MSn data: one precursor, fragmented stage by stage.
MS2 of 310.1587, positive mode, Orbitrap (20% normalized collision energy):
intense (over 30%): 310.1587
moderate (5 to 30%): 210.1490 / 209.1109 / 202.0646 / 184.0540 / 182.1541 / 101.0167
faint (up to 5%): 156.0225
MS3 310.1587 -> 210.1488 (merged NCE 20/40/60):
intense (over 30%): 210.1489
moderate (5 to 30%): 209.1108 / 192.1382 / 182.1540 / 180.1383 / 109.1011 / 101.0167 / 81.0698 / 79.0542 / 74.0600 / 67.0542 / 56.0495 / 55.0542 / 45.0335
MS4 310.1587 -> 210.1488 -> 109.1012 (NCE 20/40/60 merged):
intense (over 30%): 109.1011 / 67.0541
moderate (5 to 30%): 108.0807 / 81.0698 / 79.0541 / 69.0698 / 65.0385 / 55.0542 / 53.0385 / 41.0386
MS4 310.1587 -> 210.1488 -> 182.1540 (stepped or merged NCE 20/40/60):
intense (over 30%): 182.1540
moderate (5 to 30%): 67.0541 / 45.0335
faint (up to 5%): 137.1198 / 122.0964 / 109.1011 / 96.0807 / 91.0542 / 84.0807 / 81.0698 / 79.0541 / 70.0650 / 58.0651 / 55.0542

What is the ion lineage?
C15H24N3O2S+ -(C3H4N2S)-> C12H20NO2+ -(C4H7NO2)-> C8H13+
C15H24N3O2S+ -(C3H4N2S)-> C12H20NO2+ -(CO)-> C11H20NO+
1. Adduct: [M+H]+
2. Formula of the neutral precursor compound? C15H23N3O2S
3. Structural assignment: O=C(CN1CCOC2(CCCCCC2)C1)Nc1nccs1
